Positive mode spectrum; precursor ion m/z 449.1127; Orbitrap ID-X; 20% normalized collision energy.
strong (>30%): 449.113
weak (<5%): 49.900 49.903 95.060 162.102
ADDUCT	[M+H]+
FORMULA	C20H24N4O2S3
PRECURSOR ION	C20H25N4O2S3+
SMILES	CC(C)(C)c1csc(-c2csc(S(=O)(=O)N3CCN(c4ccccn4)CC3)c2)n1
NAME	1-{[4-(4-TERT-BUTYL-1,3-THIAZOL-2-YL)THIOPHEN-2-YL]SULFONYL}-4-(PYRIDIN-2-YL)PIPERAZINE
